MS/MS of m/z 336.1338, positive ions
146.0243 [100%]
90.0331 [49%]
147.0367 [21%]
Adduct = [M+H]+
Candidate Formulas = C19H17N3O3 (-1.4 ppm), C10H19FN7O3P (-1.7 ppm), C14H17F4N3O2 (+2.5 ppm), C14H20F3N3OS (-4.2 ppm), C7H14F5N9O (+7.1 ppm); 60 CHNOPSFCl formulas within 10 ppm
Formula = C19H17N3O3
Smiles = C1Cc2c(C)cccc2N1C(=O)Cn1c(=O)[nH]c2ccccc2c1=O
Instrument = Bruker timsTOF Pro 2
Collision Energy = 60 eV
Ccs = 258.0
